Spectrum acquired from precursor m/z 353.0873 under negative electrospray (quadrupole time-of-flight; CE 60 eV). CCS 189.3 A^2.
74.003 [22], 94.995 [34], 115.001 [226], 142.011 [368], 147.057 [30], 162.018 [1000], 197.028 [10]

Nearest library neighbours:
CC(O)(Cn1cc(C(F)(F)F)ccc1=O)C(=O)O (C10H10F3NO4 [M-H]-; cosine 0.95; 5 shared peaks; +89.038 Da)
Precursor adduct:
[M-H]-
State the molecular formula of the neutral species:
C15H13F3N4O3
Equivalents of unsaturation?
10
Predicted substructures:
amide, pyridine, trifluoromethyl
Name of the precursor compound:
N2-(2-{[5-(trifluoromethyl)pyridin-2-yl]oxy}ethyl)pyridine-2,5-dicarboxamide
Proposed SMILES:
NC(=O)c1ccc(C(=O)NCCOc2ccc(C(F)(F)F)cn2)nc1
